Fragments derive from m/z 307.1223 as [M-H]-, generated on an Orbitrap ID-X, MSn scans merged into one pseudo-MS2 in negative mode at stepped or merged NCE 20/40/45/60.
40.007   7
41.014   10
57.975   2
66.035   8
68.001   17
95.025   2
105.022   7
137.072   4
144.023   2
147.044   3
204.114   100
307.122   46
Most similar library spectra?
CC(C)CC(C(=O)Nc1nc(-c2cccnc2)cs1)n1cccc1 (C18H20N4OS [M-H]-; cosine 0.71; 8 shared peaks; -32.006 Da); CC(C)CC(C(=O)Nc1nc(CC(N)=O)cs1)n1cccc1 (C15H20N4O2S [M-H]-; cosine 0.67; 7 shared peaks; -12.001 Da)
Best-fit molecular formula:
C14H20N4O2S
Which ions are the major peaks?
137.072 C7H9N2O-; 105.022 C6H3NO-; 66.035 C4H4N-
Assigned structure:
COCc1nnc(NC(=O)C(CC(C)C)n2cccc2)s1
